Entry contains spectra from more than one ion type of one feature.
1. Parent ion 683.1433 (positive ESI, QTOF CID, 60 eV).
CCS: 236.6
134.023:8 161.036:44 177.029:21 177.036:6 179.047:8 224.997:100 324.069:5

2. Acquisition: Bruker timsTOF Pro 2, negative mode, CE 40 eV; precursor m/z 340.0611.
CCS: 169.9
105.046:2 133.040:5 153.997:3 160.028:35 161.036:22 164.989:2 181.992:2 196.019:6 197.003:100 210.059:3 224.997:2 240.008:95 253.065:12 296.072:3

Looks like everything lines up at 341.0680 from 683.1433 as [2M+H]+; 341.0684 from 340.0611 as [M-H]- neutral.
1. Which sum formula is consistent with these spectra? C13H15N3O6S
2. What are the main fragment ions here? from the [M-H]- precursor, 240.008 C8H6N3O4S-; 197.003 C7H5N2O3S-; 196.019 C7H6N3O2S-; 161.036 C8H5N2O2-; 133.040 C7H5N2O-
3. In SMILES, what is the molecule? CC(CNS(=O)(=O)c1ccc2[nH]c(=O)[nH]c(=O)c2c1)CC(=O)O
